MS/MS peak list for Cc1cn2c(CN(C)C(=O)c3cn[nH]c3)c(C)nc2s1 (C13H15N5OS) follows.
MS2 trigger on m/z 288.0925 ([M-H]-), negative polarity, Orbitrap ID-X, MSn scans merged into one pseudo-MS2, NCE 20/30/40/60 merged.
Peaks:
{40.0191, 9}  {41.0144, 7}  {50.0034, 8}  {57.9755, 32}  {67.0300, 100}  {113.0180, 10}  {119.0614, 6}  {122.0724, 9}  {124.0512, 47}  {163.0332, 16}  {194.0754, 8}  {288.0919, 80}
